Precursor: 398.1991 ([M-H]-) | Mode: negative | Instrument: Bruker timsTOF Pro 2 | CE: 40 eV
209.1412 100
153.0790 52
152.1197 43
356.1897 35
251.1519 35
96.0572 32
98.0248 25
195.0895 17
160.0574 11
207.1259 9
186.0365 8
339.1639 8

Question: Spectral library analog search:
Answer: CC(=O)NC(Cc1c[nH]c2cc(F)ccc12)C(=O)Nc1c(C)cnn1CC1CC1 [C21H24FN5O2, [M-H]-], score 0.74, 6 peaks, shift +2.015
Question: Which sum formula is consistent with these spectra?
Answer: C21H26FN5O2
Question: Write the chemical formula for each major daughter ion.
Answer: 356.1897 C19H23FN5O-; 209.1412 C10H17N4O-; 152.1197 C8H14N3-
Question: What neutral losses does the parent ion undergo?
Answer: C2H2O (ketene) to 356.1897
Question: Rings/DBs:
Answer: 11
Question: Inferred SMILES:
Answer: CC(=O)NC(Cc1c[nH]c2cc(F)ccc12)C(=O)Nc1cc(C)nn1C(C)(C)C
Question: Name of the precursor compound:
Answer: N-(1-tert-butyl-3-methyl-1H-pyrazol-5-yl)-2-acetamido-3-(6-fluoro-1H-indol-3-yl)propanamide
